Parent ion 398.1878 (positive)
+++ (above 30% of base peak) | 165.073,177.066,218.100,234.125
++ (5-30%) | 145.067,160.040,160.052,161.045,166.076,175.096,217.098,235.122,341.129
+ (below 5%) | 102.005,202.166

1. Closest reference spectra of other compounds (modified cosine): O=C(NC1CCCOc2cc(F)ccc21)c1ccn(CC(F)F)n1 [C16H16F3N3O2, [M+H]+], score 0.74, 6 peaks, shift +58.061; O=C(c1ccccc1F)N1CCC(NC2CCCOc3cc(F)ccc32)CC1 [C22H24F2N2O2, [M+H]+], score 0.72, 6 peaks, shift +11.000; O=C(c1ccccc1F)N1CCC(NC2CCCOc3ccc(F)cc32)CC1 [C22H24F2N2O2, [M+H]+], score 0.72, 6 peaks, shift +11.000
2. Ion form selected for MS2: [M+H]+
3. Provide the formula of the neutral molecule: C22H24FN3O3
4. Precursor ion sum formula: C22H25FN3O3+
5. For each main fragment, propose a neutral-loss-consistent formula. 341.129 C19H18FN2O3+, 177.066 C9H9N2O2+, 165.073 C10H10FO+, 161.045 C9H7NO2+
6. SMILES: O=C(NCc1cccc(C(=O)NC2CC2)c1)NC1CCCOc2c(F)cccc21
7. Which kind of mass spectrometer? Bruker timsTOF Pro 2
8. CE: 20 eV
9. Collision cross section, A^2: 195.7
